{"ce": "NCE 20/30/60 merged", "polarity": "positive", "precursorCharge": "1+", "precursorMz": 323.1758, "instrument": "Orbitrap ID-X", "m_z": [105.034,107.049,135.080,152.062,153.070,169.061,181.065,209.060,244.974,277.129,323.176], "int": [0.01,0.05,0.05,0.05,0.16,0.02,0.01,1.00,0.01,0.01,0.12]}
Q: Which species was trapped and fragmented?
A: [M+H]+
Q: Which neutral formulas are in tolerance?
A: C12H24ClFN6O (+0.3 ppm), C20H22N2O2 (+1.2 ppm), C12H23F5N2O2 (+1.7 ppm), C15H23ClN6 (+3.9 ppm), C18H27O3P (-3.9 ppm); 15 CHNOPSFCl formulas within 5 ppm
Q: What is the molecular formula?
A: C20H22N2O2
Q: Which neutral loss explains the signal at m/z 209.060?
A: C6H14N2
Q: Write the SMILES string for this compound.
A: CCN1CCN(C(=O)c2ccccc2C(=O)c2ccccc2)CC1
